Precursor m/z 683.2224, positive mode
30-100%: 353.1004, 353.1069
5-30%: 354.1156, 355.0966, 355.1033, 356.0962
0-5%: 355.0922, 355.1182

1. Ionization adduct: [2M+Na]+
2. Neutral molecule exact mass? 330.1150
3. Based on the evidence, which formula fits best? C16H18N4O2S
4. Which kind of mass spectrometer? Bruker timsTOF Pro 2
5. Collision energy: 40 eV
